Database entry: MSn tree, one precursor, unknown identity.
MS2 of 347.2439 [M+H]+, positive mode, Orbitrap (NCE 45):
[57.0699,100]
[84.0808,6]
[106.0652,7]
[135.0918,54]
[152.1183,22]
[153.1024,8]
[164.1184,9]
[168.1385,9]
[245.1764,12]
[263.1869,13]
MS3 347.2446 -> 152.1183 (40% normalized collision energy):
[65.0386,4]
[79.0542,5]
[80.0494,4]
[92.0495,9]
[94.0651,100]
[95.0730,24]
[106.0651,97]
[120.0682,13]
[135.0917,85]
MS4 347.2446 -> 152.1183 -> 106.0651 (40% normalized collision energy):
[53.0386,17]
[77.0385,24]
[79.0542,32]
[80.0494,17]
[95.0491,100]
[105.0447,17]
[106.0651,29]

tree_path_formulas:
C19H31N4O2+ -(C11H17NO2)-> C8H14N3+ -(CH6N2)-> C7H8N+
FORMULA: C19H30N4O2
SMILES: CN(C)c1cccc(CNC(=O)C2CCCN(C(=O)C(C)(C)C)C2)n1
NAME: N-{[6-(dimethylamino)pyridin-2-yl]methyl}-1-(2,2-dimethylpropanoyl)piperidine-3-carboxamide
